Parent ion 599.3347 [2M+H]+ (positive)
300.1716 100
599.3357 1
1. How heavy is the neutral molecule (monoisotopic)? 299.1634
2. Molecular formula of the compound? C17H21N3O2
3. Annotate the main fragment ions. 300.1716 C17H22N3O2+
4. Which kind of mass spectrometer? Bruker timsTOF Pro 2
5. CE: 20 eV
6. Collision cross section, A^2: 245.5
